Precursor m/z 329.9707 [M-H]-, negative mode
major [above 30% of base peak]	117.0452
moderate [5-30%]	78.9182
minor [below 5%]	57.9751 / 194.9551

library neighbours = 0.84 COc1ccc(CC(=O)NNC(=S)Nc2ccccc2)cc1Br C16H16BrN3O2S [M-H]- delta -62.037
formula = C14H10BrN3S
diagnostic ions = 78.9182 = bromide
name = 5-(4-bromophenyl)-N-phenyl-1,3,4-thiadiazol-2-amine
smiles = Brc1ccc(-c2nnc(Nc3ccccc3)s2)cc1
instrument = Orbitrap ID-X
collision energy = NCE 60
